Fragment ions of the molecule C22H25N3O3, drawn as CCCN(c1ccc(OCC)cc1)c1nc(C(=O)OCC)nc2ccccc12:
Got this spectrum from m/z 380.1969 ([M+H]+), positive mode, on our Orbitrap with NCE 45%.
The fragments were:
# high
178.123; 308.176; 236.082; 324.171
# mid
264.113; 306.160; 266.129; 150.091; 278.129
# low
277.121; 265.121; 380.197; 238.098; 108.044; 136.076; 235.075
